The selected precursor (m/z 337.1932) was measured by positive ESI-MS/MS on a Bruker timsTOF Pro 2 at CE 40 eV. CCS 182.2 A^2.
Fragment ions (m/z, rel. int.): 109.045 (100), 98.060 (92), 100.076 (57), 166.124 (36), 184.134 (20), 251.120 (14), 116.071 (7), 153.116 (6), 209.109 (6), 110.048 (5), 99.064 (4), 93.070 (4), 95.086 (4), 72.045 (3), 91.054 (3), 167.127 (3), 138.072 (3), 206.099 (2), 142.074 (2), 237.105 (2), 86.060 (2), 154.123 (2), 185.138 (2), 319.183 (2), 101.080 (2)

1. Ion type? [M+H]+
2. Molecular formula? C18H25FN2O3
3. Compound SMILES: O=C(CN1CCOCC1C1CCCC1O)NCc1ccc(F)cc1
